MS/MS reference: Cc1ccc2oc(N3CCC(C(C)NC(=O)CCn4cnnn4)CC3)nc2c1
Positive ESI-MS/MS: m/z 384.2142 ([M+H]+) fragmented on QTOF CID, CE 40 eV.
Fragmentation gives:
161.0714 (100), 243.1497 (30), 175.0870 (23), 149.0713 (7), 215.1187 (4), 95.0861 (3), 187.0878 (3)
